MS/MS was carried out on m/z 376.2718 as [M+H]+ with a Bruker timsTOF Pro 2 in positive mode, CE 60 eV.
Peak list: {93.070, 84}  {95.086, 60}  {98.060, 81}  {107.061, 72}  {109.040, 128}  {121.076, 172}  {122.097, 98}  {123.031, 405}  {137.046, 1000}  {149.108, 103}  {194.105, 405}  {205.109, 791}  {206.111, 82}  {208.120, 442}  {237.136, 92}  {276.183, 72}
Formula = C20H33N5O2
Smiles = COCC1(C)CCN(c2nnc(C(=O)N3CCCC3)n2CCC2CC2)CC1
